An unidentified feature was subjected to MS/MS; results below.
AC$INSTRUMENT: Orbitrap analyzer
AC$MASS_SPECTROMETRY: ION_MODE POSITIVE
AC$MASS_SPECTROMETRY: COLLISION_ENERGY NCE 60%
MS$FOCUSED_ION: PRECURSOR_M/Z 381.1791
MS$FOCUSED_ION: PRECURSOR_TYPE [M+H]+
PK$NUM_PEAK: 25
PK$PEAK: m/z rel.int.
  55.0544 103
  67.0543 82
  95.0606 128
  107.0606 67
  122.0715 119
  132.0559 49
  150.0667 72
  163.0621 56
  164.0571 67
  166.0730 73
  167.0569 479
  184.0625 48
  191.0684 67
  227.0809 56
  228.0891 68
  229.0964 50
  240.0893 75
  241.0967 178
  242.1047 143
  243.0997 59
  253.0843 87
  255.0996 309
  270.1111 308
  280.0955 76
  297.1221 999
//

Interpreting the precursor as [M+H]+ gives M = 381.1791 - 1.0073, i.e. 380.1718 Da.
5 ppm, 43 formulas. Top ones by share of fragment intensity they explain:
C15H21FN8O3 -0.6 ppm, 90%
C16H25N6O3P -2.0 ppm, 88%
C18H20N8O2 +2.4 ppm, 100%
C17H25ClN6O2 -2.4 ppm, 79%
C15H24ClF3N6 +4.0 ppm, 83%
The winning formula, C18H20N8O2, shows a +2.4 ppm deviation and RDBE 13.
Which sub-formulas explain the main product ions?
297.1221 C13H13N8O+, loss of C5H8O
280.0955 C13H10N7O+, loss of C5H11NO
228.0891 C11H10N5O+, loss of C7H11N3O
166.0730 C6H8N5O+, loss of C12H13N3O
164.0571 C6H6N5O+, loss of C12H15N3O
163.0621 C7H7N4O+, loss of C11H14N4O
132.0559 C7H6N3+, loss of C11H15N5O2
67.0543 C5H7+, loss of C13H14N8O2
55.0544 C4H7+, loss of C14H14N8O2
What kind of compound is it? Organoheterocyclic compounds > Imidazopyrimidines > Purines and purine derivatives
Match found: C18H20N8O2 / Cc1cc2ncnn2cc1Nc1ncc2c(n1)n(C1CCOCC1)c(=O)n2C
